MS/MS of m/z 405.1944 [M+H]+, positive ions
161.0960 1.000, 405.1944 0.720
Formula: C20H28N4O3S
Fragments: 161.0960 C11H13O+
Smiles: Cn1cc(S(=O)(=O)N2CCCN(C(=O)c3ccc(C(C)(C)C)cc3)CC2)cn1
Instrument: Orbitrap ID-X
Collision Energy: 20% (normalized)
